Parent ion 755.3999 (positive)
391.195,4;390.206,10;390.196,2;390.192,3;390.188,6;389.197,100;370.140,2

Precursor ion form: [2M+Na]+
What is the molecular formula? C21H26N4O2
Hydrogen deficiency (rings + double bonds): 11
MS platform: Bruker timsTOF Pro 2
Collision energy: 20 eV
CCS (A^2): 275.7
